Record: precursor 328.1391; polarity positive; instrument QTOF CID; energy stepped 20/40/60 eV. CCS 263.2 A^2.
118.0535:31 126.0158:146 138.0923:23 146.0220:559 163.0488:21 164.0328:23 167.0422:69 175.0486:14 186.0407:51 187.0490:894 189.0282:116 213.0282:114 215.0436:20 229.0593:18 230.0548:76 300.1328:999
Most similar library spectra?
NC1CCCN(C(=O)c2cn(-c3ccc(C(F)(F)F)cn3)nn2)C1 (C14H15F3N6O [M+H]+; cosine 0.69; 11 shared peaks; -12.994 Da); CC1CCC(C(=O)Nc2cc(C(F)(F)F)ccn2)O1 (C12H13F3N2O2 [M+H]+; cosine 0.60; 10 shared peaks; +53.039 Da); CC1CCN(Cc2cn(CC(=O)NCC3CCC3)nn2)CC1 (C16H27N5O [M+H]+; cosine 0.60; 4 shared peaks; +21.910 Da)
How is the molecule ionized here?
[M+H]+
Formula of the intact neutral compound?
C14H16F3N5O
Q: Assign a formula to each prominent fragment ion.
186.0407 C8H4N5O+, 146.0220 C6H3F3N+
Can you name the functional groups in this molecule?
amide, pyridine, trifluoromethyl
Predicted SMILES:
CC(C)(C)CNC(=O)c1cn(-c2ccc(C(F)(F)F)cn2)nn1
